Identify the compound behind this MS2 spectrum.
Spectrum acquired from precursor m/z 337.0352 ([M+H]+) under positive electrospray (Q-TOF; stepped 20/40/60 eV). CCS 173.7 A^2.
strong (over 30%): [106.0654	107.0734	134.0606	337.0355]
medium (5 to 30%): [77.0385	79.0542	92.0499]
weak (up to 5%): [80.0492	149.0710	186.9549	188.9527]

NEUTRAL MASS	336.0274
PRECURSOR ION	C15H15BrFN2O+
FRAGMENTS	134.0606 C8H8NO+, 107.0734 C7H9N+, 106.0654 C7H8N+
DIAGNOSTIC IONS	77.0385 = phenyl
FORMULA	C15H14BrFN2O
SMILES	c1(Br)ccc(F)cc1CNC(=O)Cc1ccc(C)nc1
